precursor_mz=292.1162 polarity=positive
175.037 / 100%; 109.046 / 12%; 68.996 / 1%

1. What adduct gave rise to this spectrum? [M+H]+
2. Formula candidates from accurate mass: C13H16F3NO3 (+2.4 ppm), C8H19F2N3O4S (+8.6 ppm), C16H21NS2 (-9.0 ppm), C11H16ClF2N5 (+9.3 ppm); 30 CHNOPSFCl formulas within 10 ppm
3. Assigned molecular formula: C13H16F3NO3
4. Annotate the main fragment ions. 175.037 C8H6F3O+
5. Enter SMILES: CN(Cc1ccc(OC(F)(F)F)cc1)C1COCC1O
6. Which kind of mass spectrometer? Bruker timsTOF Pro 2
7. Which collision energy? 40 eV
8. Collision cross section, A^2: 164.8
